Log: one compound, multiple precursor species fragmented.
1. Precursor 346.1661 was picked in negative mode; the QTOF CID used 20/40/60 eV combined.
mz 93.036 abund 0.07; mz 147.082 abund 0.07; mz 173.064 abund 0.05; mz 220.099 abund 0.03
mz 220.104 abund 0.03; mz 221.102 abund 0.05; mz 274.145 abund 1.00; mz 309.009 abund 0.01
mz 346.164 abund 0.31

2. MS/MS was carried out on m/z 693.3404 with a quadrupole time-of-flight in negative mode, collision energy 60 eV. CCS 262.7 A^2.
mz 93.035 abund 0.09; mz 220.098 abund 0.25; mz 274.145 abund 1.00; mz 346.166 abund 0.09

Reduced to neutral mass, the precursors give 347.1734 from 346.1661 as [M-H]-; 347.1738 from 693.3404 as [2M-H]-.
Question: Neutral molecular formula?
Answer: C19H25NO5
Question: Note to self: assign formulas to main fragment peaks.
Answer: from the [M-H]- precursor, 274.145 C16H20NO3-, 147.082 C10H11O-, 93.036 C6H5O-
Question: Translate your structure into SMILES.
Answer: O=C(O)CCN(C(=O)c1ccccc1OCC1CC1)C1CCOCC1
